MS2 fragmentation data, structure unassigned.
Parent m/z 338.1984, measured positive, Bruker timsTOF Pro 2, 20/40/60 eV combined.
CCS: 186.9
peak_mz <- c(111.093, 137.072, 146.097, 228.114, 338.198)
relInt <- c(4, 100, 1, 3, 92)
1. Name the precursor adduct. [M+H]+
2. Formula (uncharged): C19H23N5O
3. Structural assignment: CCCc1c(NC(=O)c2c(C)nn(C)c2C)cnn1-c1ccccc1
